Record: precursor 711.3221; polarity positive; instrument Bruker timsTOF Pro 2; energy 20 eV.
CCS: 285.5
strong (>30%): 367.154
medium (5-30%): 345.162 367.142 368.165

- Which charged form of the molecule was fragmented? [2M+Na]+
- Theoretical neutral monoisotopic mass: 344.1671
- Molecular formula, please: C18H24N4OS
